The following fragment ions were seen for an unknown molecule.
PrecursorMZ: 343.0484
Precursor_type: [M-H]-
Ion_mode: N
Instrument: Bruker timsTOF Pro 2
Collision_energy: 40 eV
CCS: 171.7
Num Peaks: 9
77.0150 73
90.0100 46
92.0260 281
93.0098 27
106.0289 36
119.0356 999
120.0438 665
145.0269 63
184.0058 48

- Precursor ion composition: C13H10F3N4O2S-
- Which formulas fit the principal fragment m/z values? 145.0269 C7H4F3-; 119.0356 C5H3N4-; 92.0260 C4H2N3-; 90.0100 C4N3-; 77.0150 C4HN2-
- Formula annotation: C13H11F3N4O2S
- What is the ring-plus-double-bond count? 9
- SMILES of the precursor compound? Cn1cc(C#N)c(NS(=O)(=O)Cc2ccccc2C(F)(F)F)n1
